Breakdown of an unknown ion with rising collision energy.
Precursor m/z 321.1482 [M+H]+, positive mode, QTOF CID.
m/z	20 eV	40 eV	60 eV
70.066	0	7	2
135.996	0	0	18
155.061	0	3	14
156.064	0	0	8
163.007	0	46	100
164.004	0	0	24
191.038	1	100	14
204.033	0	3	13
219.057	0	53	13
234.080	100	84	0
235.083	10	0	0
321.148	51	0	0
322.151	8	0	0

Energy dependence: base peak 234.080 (C12H13ClN3+) at low CE -> 163.007 (C8H4ClN2+) at high CE.
FORMULA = C16H21ClN4O
SMILES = CN(C)C(=O)CCN1CCN(c2ccc(C#N)cc2Cl)CC1
